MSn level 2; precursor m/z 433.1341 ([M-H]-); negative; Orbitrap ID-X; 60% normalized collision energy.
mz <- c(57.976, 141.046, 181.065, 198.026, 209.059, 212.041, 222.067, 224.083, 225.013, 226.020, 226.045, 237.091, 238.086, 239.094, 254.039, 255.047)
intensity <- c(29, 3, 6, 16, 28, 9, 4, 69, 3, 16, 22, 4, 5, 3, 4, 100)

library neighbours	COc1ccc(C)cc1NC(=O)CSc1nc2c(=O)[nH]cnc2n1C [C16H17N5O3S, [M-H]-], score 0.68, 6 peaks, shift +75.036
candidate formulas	C23H28ClO4P (0.0 ppm), C23H22N4O3S (+0.3 ppm), C11H22F3N8O5P (+2.5 ppm), C25H23ClN2O3 (+3.8 ppm); 107 CHNOPSFCl formulas within 5 ppm
formula	C23H22N4O3S
precursor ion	C23H21N4O3S-
fragments	254.039 C13H8N3OS-; 226.045 C12H8N3S-; 226.020 C12H6N2OS-; 225.013 C12H5N2OS-; 224.083 C13H10N3O-; 222.067 C13H8N3O-; 209.059 C12H7N3O-; 57.976 CNS-
smiles	COc1ccccc1CNC(=O)CSc1nc2c(-c3ccccc3)c[nH]c2c(=O)n1C
